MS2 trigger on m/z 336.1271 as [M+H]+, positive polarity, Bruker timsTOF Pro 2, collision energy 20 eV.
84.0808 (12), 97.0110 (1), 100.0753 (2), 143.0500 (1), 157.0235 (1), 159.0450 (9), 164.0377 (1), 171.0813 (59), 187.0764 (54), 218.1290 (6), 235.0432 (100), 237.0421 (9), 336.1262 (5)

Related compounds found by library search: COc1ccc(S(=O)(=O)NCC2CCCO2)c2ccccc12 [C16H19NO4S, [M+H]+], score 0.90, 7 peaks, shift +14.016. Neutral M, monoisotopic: 335.1191. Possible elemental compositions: C17H21NO4S (+2.1 ppm), C11H22N5O3PS (+5.2 ppm), C10H18FN7O3S (+6.7 ppm), C13H14F5N5 (+8.6 ppm), C14H23Cl2N3O2 (+9.2 ppm); 60 CHNOPSFCl formulas within 10 ppm. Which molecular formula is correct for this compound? C17H21NO4S. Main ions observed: 235.0432 C12H11O3S+, 171.0813 C12H11O+, 84.0808 C5H10N+. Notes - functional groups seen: sulfonamide, benzene ring. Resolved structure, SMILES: CCOc1ccc(S(=O)(=O)NCC2CCCO2)c2ccccc12.
